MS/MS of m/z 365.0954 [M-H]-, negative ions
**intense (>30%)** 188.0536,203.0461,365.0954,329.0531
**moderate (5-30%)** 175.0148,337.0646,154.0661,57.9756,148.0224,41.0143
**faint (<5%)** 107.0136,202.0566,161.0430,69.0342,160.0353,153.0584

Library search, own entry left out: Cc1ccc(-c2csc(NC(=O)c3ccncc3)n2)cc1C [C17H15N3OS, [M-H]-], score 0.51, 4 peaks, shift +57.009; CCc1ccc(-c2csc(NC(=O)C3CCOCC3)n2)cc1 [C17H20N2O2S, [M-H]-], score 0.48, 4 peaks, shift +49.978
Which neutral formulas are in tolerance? C17H22ClF3OS (-1.4 ppm), C13H20F5O4P (+2.0 ppm), C20H18N2O3S (-3.1 ppm), C10H23ClN2O10 (-4.0 ppm), C10H22O14 (+4.7 ppm); 69 CHNOPSFCl formulas within 5 ppm
What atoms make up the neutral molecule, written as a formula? C20H18N2O3S
Best-matching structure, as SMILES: Cc1ccc(-c2csc(NC(=O)c3ccc4c(c3)OCCO4)n2)c(C)c1
Instrument: Orbitrap ID-X, MSn scans merged into one pseudo-MS2
Energy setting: merged NCE 20/40/45/60
